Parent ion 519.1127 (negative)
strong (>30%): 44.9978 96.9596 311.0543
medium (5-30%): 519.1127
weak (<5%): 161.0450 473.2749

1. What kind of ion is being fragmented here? [M+HCOO]-
2. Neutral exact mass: 474.1162
3. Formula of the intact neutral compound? C23H22O11
4. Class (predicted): Phenylpropanoids and polyketides > Isoflavonoids > Isoflavonoid O-glycosides
5. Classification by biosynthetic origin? Shikimates and Phenylpropanoids / Isoflavonoids
6. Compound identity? 5-Methoxy-4'-(beta-D-glucopyranosyloxy)-6,7-(methylenedioxy)isoflavone
7. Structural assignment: COc1c2c(cc3occ(-c4ccc(OC5OC(CO)C(O)C(O)C5O)cc4)c(=O)c13)OCO2
8. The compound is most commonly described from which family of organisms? Iridaceae
9. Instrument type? Orbitrap ID-X
10. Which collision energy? NCE 15%
